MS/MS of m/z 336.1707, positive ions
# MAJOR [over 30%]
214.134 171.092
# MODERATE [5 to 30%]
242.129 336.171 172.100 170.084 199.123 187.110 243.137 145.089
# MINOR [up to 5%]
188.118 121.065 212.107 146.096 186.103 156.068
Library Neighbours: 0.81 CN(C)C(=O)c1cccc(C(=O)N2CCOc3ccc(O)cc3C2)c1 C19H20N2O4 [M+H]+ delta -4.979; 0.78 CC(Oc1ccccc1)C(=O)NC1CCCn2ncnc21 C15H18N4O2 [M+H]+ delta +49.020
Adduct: [M+H]+
Candidate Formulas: C20H21N3O2 (+0.1 ppm), C13H26F4NO2P (-0.9 ppm), C12H25N5O4S (+2.1 ppm); 19 CHNOPSFCl formulas within 5 ppm
Formula: C20H21N3O2
Fragments: 242.129 C14H16N3O+, 214.134 C13H16N3+, 188.118 C11H14N3+, 187.110 C11H13N3+, 172.100 C11H12N2+, 171.092 C11H11N2+, 170.084 C11H10N2+, 145.089 C10H11N+
Rdbe: 12
Groups: amide, benzene ring, indole
Smiles: Cc1c(C=NNC(=O)C(C)Oc2ccccc2)c2ccccc2n1C
Instrument: Orbitrap ID-X
Collision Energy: NCE 30
